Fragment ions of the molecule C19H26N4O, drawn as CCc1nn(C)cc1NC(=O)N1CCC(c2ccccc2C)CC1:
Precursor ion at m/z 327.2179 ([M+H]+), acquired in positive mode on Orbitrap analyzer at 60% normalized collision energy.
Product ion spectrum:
152.0818:100.0 (C7H10N3O+)
137.0584:4.8 (C6H7N3O+)
135.0551:4.7 (C7H7N2O+)
124.0505:33.0 (C5H6N3O+)
109.0759:6.5 (C6H9N2+)
105.0697:14.2 (C8H9+)
84.0806:10.8 (C5H10N+)
83.0601:4.1 (C4H7N2+)
82.0649:4.4 (C5H8N+)
81.0445:7.2 (C4H5N2+)
69.0444:12.4 (C3H5N2+)
56.0493:14.1 (C3H6N+)
